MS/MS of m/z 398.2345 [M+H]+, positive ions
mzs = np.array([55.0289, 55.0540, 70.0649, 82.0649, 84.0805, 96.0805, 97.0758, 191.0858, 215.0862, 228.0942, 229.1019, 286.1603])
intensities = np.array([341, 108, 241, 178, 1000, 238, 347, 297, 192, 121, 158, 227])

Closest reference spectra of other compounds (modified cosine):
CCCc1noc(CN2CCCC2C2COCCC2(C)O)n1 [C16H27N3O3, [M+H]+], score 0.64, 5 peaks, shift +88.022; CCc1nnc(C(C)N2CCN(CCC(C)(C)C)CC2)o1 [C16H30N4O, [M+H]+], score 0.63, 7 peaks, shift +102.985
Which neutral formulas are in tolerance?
C15H36N5O3PS (-1.1 ppm), C25H27N5 (+1.5 ppm), C18H37Cl2N3O2 (+2.4 ppm); 23 CHNOPSFCl formulas within 5 ppm
Candidate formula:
C25H27N5
Looking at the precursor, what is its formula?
C25H28N5+
Class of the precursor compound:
Benzenoids / Dibenzocycloheptenes
Structural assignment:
C1=Cc2ccccc2C(=C2CCN(CCCCc3nn[nH]n3)CC2)c2ccccc21
State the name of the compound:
AT-56
MS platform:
Orbitrap ID-X
CE:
NCE 60%
